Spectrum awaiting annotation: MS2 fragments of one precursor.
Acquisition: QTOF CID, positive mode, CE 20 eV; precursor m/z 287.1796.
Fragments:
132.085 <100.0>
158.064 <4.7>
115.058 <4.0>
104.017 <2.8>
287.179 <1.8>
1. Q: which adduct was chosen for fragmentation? [M+H]+
2. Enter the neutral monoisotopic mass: 286.1715
3. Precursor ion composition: C14H27N2O2S+
4. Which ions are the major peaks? 158.064 C7H12NOS+; 132.085 C6H14NS+; 115.058 C6H11S+
5. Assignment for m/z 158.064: C7H12NOS+
6. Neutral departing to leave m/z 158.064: C7H15NO
7. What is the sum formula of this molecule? C14H26N2O2S
8. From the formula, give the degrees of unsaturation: 3
9. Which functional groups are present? urea; thioether
10. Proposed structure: CC1CC(NC(=O)N2CCSCCC2C)CC(C)O1
